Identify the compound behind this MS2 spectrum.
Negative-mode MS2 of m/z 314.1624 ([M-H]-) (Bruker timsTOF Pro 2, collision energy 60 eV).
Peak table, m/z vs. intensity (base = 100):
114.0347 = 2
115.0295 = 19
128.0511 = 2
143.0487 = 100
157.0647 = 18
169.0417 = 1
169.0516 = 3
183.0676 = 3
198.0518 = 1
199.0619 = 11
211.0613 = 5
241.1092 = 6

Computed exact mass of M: 315.1695. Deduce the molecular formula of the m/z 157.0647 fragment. C11H9O-. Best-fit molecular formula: C16H21N5O2. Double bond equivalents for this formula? 9. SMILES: c1(-c2ncn[nH]2)ccc(C(=O)N(CCC)CC(=O)N(C)C)cc1.
